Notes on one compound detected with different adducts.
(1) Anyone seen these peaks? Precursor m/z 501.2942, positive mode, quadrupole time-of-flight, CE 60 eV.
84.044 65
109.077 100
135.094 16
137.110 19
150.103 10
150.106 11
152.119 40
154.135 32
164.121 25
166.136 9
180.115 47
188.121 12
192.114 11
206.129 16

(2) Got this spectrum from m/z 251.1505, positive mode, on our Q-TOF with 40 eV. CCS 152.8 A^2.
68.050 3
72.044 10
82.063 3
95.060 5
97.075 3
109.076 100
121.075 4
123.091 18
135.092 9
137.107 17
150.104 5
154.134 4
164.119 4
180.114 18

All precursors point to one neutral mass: 250.1435 from 501.2942 as [2M+H]+; 250.1432 from 251.1505 as [M+H]+.
- Elemental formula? C12H18N4O2
- Assign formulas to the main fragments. from the [2M+H]+ precursor, 180.115 C9H14N3O+; 164.121 C9H14N3+; 152.119 C8H14N3+; 109.077 C6H9N2+; 84.044 C4H6NO+
- Putative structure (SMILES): Cn1ncc2c1CCCN(C(=O)C1(O)CNC1)C2
